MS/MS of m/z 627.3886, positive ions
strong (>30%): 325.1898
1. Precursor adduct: [2M+Na]+
2. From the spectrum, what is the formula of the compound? C18H26N2O2
3. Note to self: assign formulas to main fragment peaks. 325.1898 C18H26N2NaO2+
4. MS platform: Bruker timsTOF Pro 2
5. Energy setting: 40 eV
6. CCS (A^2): 263.4
